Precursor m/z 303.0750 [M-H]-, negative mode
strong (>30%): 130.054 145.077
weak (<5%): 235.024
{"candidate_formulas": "C14H16N4S2 (+2.1 ppm), C19H10F2N2 (+3.5 ppm), C10H22ClO6P (-6.5 ppm); 63 CHNOPSFCl formulas within 10 ppm", "formula": "C14H16N4S2", "smiles": "c1cc(CC)ccc1Nc1nnc(SCCCC#N)s1", "instrument": "Bruker timsTOF Pro 2", "collision_energy": "40 eV", "ccs": "178.0"}
